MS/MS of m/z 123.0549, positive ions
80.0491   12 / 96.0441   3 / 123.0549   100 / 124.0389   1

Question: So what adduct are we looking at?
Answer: [M+H]+
Question: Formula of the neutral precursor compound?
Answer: C6H6N2O
Question: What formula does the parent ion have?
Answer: C6H7N2O+
Question: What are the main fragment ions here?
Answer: 80.0491 C5H6N+
Question: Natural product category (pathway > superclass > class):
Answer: Alkaloids / Nicotinic acid alkaloids
Question: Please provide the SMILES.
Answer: NC(=O)c1cccnc1
Question: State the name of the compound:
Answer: nicotinamide
Question: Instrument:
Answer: Orbitrap ID-X
Question: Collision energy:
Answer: NCE 20
